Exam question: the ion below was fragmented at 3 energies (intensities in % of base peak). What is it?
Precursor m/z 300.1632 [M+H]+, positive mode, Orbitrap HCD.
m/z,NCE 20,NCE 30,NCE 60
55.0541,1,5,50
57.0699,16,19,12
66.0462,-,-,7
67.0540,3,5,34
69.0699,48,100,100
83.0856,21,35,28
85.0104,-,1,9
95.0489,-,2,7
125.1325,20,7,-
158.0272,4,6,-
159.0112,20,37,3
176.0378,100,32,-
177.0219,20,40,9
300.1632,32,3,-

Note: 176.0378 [C6H10NO3S+] is the top peak at low CE, replaced by 69.0699 [C5H9+] once the energy is high.
fragments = 176.0378 C6H10NO3S+; 159.0112 C6H7O3S+; 125.1325 C9H17+; 83.0856 C6H11+; 69.0699 C5H9+; 67.0540 C5H7+; 57.0699 C4H9+; 55.0541 C4H7+
formula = C15H25NO3S
smiles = CCC(NC(=O)CC1C=CS(=O)(=O)C1)C1CCCCC1
